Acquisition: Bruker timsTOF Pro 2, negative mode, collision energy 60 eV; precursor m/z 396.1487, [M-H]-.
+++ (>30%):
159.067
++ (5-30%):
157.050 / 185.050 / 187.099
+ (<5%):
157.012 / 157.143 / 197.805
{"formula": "C20H23N5O2S", "precursor_ion": "C20H22N5O2S-", "groups": "amide, pyridine, thiophene", "name": "N-{3-cyclobutyl-[1,2,4]triazolo[4,3-a]pyridin-6-yl}-3-methyl-2-[(thiophen-2-yl)formamido]butanamide", "smiles": "CC(C)C(NC(=O)c1cccs1)C(=O)Nc1ccc2nnc(C3CCC3)n2c1"}
